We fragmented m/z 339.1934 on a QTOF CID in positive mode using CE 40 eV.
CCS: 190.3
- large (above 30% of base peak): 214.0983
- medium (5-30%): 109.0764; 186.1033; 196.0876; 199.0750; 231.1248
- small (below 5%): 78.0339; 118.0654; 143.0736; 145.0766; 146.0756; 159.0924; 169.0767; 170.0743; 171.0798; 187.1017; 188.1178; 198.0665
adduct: [M+H]+
formula: C18H22N6O
smiles: Cc1nc(CNC(=O)c2cnn(-c3ccccn3)c2C(C)C)[nH]c1C
